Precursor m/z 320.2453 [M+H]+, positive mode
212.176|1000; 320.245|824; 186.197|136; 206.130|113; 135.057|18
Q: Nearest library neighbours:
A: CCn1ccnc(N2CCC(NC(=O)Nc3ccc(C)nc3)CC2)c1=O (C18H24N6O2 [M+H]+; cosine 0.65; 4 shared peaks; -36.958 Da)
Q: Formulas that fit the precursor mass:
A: C17H29N5O (+2.5 ppm), C16H34ClN3O (-3.2 ppm), C17H37NS2 (+4.0 ppm), C14H33N5OS (-8.0 ppm); 7 CHNOPSFCl formulas within 10 ppm
Q: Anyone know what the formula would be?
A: C17H29N5O
Q: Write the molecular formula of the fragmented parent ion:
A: C17H30N5O+
Q: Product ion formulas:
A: 212.176 C11H22N3O+; 206.130 C11H16N3O+; 186.197 C10H24N3+
Q: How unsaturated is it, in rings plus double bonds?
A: 6
Q: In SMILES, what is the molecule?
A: CCN1CCN(CC(C)CNC(=O)NCc2cccnc2)CC1
Q: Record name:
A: 3-{2-[(4-ethylpiperazin-1-yl)methyl]propyl}-1-[(pyridin-3-yl)methyl]urea
Q: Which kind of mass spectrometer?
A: Bruker timsTOF Pro 2
Q: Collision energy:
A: 20 eV
Q: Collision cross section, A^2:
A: 175.1
